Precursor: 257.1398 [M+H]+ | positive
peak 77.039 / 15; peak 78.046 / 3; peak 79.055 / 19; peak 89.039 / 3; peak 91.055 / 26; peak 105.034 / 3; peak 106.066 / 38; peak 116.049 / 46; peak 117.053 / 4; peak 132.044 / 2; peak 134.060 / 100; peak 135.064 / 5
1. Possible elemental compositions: C14H16N4O (+0.4 ppm), C10H21FO6 (+1.2 ppm), C14H24S2 (+2.3 ppm), C9H16F4N4 (+5.5 ppm), C13H21ClN2O (-6.7 ppm); 14 CHNOPSFCl formulas within 10 ppm
2. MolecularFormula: C14H16N4O
3. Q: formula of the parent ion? C14H17N4O+
4. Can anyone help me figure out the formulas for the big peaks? 134.060 C8H8NO+, 116.049 C8H6N+, 106.066 C7H8N+, 91.055 C7H7+, 79.055 C6H7+
5. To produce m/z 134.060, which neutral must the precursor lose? C6H9N3
6. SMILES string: CNc1ccccc1C(=O)N1CCCc2n[nH]cc21
7. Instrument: Bruker timsTOF Pro 2
8. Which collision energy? 40 eV
9. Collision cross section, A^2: 232.3
